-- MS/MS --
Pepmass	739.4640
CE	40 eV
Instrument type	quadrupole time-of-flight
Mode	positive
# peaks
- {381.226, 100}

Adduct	[2M+Na]+
Formula	C20H30N4O2
Fragments	381.226 C20H30N4NaO2+
